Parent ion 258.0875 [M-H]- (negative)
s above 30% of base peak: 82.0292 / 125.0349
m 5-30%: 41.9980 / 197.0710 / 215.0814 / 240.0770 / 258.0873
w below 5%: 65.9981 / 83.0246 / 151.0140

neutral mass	259.0957
candidate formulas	C9H17F3NO2P (-0.5 ppm), C10H17ClF3NO (-1.2 ppm), C8H13F4N3O2 (+1.5 ppm), C13H16ClF2N (+3.3 ppm), C13H13N3O3 (-3.5 ppm); 10 CHNOPSFCl formulas within 5 ppm
formula	C13H13N3O3
fragments	240.0770 C13H10N3O2-, 215.0814 C12H11N2O2-, 197.0710 C12H9N2O-, 125.0349 C5H5N2O2-, 41.9980 CNO-
neutral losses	H2O (water) to 240.0770
smiles	[nH]1c(=O)c(C(C)=O)c(N)n(Cc2ccccc2)c1=O
instrument	Orbitrap ID-X
collision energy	NCE 30%
